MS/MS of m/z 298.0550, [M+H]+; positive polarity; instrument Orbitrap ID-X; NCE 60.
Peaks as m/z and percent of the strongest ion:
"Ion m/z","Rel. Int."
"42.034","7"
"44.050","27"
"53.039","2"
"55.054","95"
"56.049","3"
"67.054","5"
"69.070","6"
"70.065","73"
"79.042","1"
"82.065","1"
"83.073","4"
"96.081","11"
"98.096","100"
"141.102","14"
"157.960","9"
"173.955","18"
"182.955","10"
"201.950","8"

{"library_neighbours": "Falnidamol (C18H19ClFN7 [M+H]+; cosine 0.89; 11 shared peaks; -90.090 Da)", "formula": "C12H16BrN3O", "rdbe": "6", "groups": "amide, tertiary amine, pyridine, piperidine, aryl bromide", "smiles": "CN1CCC(NC(=O)c2ncccc2Br)CC1"}
